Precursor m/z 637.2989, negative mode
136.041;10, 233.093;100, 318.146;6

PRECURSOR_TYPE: [2M-H]-. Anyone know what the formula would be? C16H21N3O4. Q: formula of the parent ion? C32H41N6O8-. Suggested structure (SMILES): CC(C)NC(=O)N1CCCC1C(=O)Nc1cccc(C(=O)O)c1. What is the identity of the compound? 3-[(2S)-1-[(propan-2-yl)carbamoyl]pyrrolidine-2-amido]benzoic acid. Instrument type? Bruker timsTOF Pro 2. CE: 40 eV. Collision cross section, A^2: 249.9.
